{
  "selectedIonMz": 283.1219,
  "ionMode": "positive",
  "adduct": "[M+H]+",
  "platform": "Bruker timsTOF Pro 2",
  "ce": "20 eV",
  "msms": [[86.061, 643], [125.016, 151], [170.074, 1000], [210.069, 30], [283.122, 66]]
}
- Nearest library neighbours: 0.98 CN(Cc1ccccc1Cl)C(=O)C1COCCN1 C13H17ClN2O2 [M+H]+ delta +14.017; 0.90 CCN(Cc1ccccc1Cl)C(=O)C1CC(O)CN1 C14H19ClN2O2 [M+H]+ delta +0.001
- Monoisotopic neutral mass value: 282.1135
- Empirical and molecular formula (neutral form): C14H19ClN2O2
- Propose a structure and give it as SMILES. CCN(Cc1ccccc1Cl)C(=O)C1COCCN1
